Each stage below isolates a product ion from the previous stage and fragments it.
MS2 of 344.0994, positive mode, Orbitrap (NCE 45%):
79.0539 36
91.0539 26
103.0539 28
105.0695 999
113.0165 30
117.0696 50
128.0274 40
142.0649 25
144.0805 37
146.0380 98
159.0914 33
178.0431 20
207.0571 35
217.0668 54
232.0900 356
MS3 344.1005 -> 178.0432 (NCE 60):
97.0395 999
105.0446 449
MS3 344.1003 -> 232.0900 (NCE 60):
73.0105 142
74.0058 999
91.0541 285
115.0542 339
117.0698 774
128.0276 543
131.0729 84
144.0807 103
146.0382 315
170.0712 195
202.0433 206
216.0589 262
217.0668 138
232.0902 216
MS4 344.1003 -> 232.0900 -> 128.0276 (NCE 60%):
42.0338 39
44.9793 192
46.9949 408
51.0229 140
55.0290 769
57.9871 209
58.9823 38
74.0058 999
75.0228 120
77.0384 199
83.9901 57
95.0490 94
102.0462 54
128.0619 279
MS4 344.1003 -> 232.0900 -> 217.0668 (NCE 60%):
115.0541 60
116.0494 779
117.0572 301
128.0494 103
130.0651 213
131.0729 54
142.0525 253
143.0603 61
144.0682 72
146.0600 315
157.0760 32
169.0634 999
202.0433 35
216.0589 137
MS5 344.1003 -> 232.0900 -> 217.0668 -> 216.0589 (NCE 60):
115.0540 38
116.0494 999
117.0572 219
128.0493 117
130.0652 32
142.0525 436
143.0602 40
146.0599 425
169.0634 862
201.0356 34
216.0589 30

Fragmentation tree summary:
C16H18N5S2+ -(C4H4N2S)-> C12H14N3S+ -(C8H8)-> C4H6N3S+
C16H18N5S2+ -(C4H4N2S)-> C12H14N3S+ -(CH3)-> C11H11N3S+ -(H)-> C11H10N3S+
- Which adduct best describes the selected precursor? [M+H]+
- Which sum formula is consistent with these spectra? C16H17N5S2
- Enter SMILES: CSc1nnc(CSc2ncccn2)n1CCc1ccccc1
